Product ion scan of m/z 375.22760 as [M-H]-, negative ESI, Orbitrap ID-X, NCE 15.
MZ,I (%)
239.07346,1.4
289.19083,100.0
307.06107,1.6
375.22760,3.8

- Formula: C21H32N2O4
- Write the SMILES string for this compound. COC(=O)CCNC(=O)C(CC(C)C)NC(=O)c1ccc(C(C)(C)C)cc1
